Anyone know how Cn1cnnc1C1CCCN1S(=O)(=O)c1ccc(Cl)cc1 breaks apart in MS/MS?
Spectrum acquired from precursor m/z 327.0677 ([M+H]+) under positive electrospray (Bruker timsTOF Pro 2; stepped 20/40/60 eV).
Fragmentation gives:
74.0161:2 75.0230:15 84.0553:15 111.0004:100 139.0043:4 139.0073:3 174.9622:30 244.0190:44 327.0681:21
CCS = 171.2
